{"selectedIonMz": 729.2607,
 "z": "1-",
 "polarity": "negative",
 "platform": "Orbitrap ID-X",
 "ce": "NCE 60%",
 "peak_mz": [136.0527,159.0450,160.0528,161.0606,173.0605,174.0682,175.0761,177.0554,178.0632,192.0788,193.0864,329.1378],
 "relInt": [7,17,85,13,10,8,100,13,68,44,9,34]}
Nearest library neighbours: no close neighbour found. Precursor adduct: [M+HCOO]-. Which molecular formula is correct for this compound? C32H44O16. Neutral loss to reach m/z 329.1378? C14H24O13. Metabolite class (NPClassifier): Shikimates and Phenylpropanoids > Lignans. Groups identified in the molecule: alcohol, methoxy, glycoside, benzene ring. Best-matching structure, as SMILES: COc1cc(CC2COC(c3ccc(OC4OC(CO)C(O)C(O)C4O)c(OC)c3)C2CO)ccc1OC1OC(CO)C(O)C(O)C1O. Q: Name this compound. Clemastanin B. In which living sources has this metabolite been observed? Sedum sarmentosum.
